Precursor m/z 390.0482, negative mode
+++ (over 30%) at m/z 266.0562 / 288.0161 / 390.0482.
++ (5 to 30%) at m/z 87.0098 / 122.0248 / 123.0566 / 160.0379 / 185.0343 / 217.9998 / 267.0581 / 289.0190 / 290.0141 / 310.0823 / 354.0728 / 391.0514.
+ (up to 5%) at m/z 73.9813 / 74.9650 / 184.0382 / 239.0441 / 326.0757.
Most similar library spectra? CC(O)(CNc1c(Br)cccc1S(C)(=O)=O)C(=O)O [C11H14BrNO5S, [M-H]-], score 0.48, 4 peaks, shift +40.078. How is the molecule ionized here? [M-H]-. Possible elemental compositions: C15H13ClF3N3O4 (+2.1 ppm), C7H18Cl2F3N7O2S (-4.4 ppm), C10H13F4N5O5S (-4.8 ppm), C18H18ClN3OS2 (-6.4 ppm), C14H10F5N5OS (+7.3 ppm); 188 CHNOPSFCl formulas within 10 ppm. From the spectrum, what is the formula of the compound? C15H13ClF3N3O4. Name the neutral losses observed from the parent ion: ClH (hydrogen chloride) to 354.0728. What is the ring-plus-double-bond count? 9. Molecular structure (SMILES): CC(O)(CNc1cnn(-c2cccc(C(F)(F)F)c2)c(=O)c1Cl)C(=O)O. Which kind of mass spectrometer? Bruker timsTOF Pro 2. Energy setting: stepped 20/40/60 eV. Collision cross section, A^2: 188.0.
